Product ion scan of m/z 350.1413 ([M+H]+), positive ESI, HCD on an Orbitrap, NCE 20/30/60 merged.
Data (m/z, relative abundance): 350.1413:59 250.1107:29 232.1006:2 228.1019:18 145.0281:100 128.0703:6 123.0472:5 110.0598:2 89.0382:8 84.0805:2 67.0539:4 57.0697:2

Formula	C18H23NO4S
Groups	amide, benzene ring, piperidine, furan
Smiles	C1(S(=O)(=O)CC(C)C)CCCN(C(=O)c2cc3ccccc3o2)C1
Name	1-(1-benzofuran-2-carbonyl)-3-(2-methylpropanesulfonyl)piperidine
